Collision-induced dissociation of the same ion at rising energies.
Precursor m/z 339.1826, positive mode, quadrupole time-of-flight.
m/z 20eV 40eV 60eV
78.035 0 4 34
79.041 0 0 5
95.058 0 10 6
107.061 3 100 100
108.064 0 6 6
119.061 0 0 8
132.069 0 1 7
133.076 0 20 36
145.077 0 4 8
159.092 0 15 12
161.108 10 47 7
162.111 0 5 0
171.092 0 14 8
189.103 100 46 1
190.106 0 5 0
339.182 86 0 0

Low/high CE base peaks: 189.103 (C11H13N2O+) / 107.061 (C6H7N2+).
Q: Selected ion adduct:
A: [M+H]+
Q: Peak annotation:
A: 189.103 C11H13N2O+, 171.092 C11H11N2+, 161.108 C10H13N2+, 159.092 C10H11N2+, 133.076 C8H9N2+, 107.061 C6H7N2+, 78.035 C5H4N+
Q: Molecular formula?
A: C19H22N4O2
Q: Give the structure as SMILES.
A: c1c(NC(C)=O)cccc1NC(=O)C1CCN(c2ccccn2)CC1
